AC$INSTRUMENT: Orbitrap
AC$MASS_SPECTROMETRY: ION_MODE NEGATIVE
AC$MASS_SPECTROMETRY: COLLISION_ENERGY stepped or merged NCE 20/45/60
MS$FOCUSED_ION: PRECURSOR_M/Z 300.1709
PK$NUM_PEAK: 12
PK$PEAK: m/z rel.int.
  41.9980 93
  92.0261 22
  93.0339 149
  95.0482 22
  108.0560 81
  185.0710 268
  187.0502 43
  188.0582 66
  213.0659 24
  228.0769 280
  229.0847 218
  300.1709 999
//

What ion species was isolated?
[M-H]-
Formula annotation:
C17H23N3O2
Inferred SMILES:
n1c(C)cc(NC(=O)c2ccc(OCCCCC)cc2)n1C
